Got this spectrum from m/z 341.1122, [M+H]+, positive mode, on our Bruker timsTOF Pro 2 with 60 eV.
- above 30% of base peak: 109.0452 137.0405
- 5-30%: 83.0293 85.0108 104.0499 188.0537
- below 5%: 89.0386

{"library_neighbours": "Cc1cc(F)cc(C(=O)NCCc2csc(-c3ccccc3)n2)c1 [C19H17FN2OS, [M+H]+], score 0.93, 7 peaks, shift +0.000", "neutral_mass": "340.1046", "candidate_formulas": "C19H17FN2OS (+1.1 ppm), C17H19F2O3P (+2.8 ppm), C11H21FN4O3S2 (+3.0 ppm), C14H20N4O2S2 (+6.3 ppm); 85 CHNOPSFCl formulas within 10 ppm", "formula": "C19H17FN2OS", "fragments": "137.0405 C8H6FO+, 109.0452 C7H6F+, 104.0499 C7H6N+", "diagnostic_ions": "109.0452 = fluorobenzyl", "smiles": "Cc1cccc(C(=O)NCCc2csc(-c3ccccc3)n2)c1F", "name": "2-fluoro-3-methyl-N-[2-(2-phenyl-1,3-thiazol-4-yl)ethyl]benzamide"}
